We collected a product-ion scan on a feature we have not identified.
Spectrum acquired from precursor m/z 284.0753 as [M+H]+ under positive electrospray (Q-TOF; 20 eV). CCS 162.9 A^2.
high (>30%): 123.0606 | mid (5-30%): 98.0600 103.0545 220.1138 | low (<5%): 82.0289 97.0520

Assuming [M+H]+, what neutral mass results? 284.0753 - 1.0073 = 283.0680 Da.
Considering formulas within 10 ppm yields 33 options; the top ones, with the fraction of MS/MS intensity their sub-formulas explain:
C13H14FNO3S +0.6 ppm, 100%
C10H15F2NO4S -3.4 ppm, 96%
C7H15FN5O2PS +4.3 ppm, 100%
C8H17N3O4S2 +7.0 ppm, 96%
Result: C13H14FNO3S (+0.6 ppm, RDBE 7). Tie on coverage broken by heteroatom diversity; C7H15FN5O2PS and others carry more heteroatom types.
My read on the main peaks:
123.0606 C8H8F+, loss of C5H7NO3S
103.0545 C8H7+, loss of C5H8FNO3S
98.0600 C5H8NO+, loss of C8H7FO2S
The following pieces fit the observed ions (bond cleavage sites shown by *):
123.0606 *C(C)c1ccc(F)cc1
103.0545 *c1ccc(C(*)C)cc1
98.0600 *Cc1cc(C)no1
The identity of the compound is Cc1cc(CS(=O)(=O)C(C)c2ccc(F)cc2)on1, formula C13H14FNO3S.
